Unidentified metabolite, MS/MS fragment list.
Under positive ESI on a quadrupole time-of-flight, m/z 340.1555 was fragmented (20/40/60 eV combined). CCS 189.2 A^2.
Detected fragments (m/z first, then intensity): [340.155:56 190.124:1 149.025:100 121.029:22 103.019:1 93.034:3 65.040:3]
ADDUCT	[M+H]+
NEUTRAL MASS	339.1471
PRECURSOR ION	C20H22NO4+
FRAGMENTS	149.025 C8H5O3+; 121.029 C7H5O2+
FORMULA	C20H21NO4
RDBE	11
GROUPS	carboxylic acid; amide; methoxy; benzene ring; piperidine
SMILES	COc1cccc(C2CCN(C(=O)c3ccc(C(=O)O)cc3)CC2)c1
